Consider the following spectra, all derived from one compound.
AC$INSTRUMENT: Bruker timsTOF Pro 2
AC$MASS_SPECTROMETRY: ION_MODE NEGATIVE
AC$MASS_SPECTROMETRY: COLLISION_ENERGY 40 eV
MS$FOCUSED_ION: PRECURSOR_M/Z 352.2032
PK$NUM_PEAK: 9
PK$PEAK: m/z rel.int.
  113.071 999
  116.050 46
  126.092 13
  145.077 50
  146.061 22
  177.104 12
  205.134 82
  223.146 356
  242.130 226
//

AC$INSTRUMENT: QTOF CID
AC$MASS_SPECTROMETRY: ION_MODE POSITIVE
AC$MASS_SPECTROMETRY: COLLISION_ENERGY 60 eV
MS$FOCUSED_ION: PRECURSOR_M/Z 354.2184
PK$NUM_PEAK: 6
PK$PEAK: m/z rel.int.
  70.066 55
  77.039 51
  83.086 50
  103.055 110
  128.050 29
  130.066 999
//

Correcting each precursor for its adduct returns 353.2105 from 352.2032 as [M-H]-; 353.2111 from 354.2184 as [M+H]+.
- What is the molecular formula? C21H27N3O2
- Formula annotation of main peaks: from the [M-H]- precursor, 242.130 C14H16N3O-, 223.146 C12H19N2O2-, 205.134 C12H17N2O-, 145.077 C9H9N2-, 113.071 C5H9N2O-
- Structure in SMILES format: O=C(NCc1cc2ccccc2[nH]1)C1CCCN1C(=O)C1CCCCC1
